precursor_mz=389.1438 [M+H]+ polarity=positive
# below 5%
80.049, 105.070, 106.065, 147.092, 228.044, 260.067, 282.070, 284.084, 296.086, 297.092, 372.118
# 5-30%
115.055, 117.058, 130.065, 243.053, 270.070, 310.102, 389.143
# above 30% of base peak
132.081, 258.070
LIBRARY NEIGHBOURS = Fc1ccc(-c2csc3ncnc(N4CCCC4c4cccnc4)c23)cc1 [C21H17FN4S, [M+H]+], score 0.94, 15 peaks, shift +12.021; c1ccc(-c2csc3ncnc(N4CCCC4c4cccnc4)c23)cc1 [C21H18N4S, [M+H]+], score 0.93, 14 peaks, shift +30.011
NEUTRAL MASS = 388.1358
FORMULA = C22H20N4OS
RDBE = 15
SMILES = COc1ccc(-c2csc3ncnc(N4CCCC4c4cccnc4)c23)cc1
NAME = 3-{1-[5-(4-methoxyphenyl)thieno[2,3-d]pyrimidin-4-yl]pyrrolidin-2-yl}pyridine
INSTRUMENT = Bruker timsTOF Pro 2
COLLISION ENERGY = 40 eV
CCS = 190.8
